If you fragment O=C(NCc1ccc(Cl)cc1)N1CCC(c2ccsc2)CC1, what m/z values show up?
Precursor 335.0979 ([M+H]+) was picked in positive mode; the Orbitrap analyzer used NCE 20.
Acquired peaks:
# DOMINANT
168.084 [C9H14NS+], 194.063 [C10H12NOS+], 335.097 [C17H20ClN2OS+]
# INTERMEDIATE
125.015 [C7H6Cl+]
# MINOR
84.081 [C5H10N+]
